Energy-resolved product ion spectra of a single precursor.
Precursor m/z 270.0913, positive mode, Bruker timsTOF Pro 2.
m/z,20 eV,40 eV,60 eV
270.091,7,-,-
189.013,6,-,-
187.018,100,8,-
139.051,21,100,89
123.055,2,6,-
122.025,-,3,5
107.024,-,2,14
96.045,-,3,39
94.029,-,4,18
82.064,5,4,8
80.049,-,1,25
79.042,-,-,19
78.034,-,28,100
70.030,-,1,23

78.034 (C5H4N+) becomes the base peak at high energy, while 187.018 (C6H7N2O3S+) holds that role at low energy.
1. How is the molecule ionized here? [M+H-H2O]+
2. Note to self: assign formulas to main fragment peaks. 187.018 C6H7N2O3S+; 107.024 C5H3N2O+; 94.029 C5H4NO+; 80.049 C5H6N+; 79.042 C5H5N+; 78.034 C5H4N+; 70.030 C3H4NO+
3. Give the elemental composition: C11H17N3O4S
4. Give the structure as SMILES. c1(S(=O)(=O)N2CCC(C)(O)C2)cc(C(N)=O)n(C)c1
